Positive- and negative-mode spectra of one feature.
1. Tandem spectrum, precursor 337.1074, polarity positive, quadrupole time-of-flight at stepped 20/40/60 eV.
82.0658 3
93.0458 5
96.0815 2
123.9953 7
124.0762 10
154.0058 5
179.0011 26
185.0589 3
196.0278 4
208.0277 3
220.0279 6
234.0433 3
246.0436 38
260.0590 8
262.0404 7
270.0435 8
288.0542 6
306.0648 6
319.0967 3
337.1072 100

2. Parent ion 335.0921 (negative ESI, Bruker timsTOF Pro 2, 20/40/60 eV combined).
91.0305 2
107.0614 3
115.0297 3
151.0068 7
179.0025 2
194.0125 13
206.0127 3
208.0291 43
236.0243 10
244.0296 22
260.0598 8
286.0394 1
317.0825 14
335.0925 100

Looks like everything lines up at 336.1001 from 337.1074 as [M+H]+, 336.0994 from 335.0921 as [M-H]- neutral.
formula: C15H17ClN4O3
fragments: from the [M-H]- precursor, 317.0825 C15H14ClN4O2-, 244.0296 C12H7ClN3O-, 236.0243 C10H7ClN3O2-, 208.0291 C9H7ClN3O-, 194.0125 C8H5ClN3O-
smiles: CNC(=O)CC1CN(c2nc(O)c3ccc(Cl)cc3n2)CC1O
